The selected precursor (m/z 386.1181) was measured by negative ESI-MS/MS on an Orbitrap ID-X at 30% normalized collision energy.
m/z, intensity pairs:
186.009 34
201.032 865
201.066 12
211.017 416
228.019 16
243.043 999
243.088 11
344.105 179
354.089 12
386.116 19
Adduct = [M-H]-
Formula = C19H21N3O4S
Smiles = COc1ccc(S(=O)(=O)NCCc2c[nH]c3ccccc23)cc1NC(C)=O
